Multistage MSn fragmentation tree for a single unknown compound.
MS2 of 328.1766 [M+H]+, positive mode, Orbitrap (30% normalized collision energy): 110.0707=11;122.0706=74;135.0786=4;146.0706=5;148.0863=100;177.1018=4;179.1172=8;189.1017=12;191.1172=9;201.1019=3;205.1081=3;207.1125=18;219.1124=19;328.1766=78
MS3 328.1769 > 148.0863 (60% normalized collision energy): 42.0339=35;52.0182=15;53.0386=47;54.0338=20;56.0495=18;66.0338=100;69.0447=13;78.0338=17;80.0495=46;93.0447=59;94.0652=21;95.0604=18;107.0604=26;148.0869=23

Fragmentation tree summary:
C17H22N5O2+ -(C9H12N2O2)-> C8H10N3+
Which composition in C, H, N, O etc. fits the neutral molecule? C17H21N5O2
Elucidated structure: Cc1ccc(N2CC(N(C)C(=O)c3noc4c3CCCC4)C2)nn1
